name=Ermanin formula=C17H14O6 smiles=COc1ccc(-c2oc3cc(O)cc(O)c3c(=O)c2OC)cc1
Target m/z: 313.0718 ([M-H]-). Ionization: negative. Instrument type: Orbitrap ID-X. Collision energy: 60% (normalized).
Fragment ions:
183.0444 0.057
211.0393 0.094
227.0343 0.062
241.0500 0.026 = C14H9O4-
255.0290 1.000 = C14H7O5-
269.0446 0.024 = C15H9O5-
283.0239 0.710 = C15H7O6-
